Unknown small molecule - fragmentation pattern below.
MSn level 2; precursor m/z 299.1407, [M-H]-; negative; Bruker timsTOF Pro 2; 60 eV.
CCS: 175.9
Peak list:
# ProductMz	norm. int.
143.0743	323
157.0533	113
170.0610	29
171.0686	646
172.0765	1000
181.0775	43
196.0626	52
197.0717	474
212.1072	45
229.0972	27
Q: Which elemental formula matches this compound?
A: C17H20N2O3
Q: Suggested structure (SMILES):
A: Cc1cc(C)c2ncc(C(=O)N(C)C3CCOC3)c(O)c2c1
Q: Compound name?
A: 4-hydroxy-N,6,8-trimethyl-N-(oxolan-3-yl)quinoline-3-carboxamide
